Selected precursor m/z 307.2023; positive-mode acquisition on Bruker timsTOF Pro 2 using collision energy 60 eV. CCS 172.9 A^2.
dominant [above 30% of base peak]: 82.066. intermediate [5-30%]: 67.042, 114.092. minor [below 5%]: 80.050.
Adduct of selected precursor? [M+H]+
Identify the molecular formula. C17H26N2O3
Structure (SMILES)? COc1ccc(C)cc1CCNC(=O)C1CC(OC)CN1C
